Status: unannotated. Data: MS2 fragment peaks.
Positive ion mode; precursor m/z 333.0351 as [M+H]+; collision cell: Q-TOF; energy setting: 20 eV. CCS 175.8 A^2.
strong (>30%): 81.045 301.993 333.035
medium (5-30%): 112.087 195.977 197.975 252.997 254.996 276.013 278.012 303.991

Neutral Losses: CH5N (methylamine) to 301.993
Formula: C14H13BrN4O
Groups: amide, benzene ring, indole, imidazole, aryl bromide
Smiles: CN(Cc1c[nH]cn1)C(=O)c1cc2cc(Br)ccc2[nH]1
